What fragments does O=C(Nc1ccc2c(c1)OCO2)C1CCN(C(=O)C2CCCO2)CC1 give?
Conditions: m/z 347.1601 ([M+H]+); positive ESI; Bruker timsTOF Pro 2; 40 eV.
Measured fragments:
mz = 71.0496, h = 29, label = C4H7O+
mz = 84.0810, h = 30, label = C5H10N+
mz = 94.0656, h = 4, label = C6H8N+
mz = 112.0764, h = 100, label = C6H10NO+
mz = 182.1182, h = 5, label = C10H16NO2+
mz = 188.0710, h = 2, label = C11H10NO2+
mz = 249.1235, h = 3, label = C13H17N2O3+
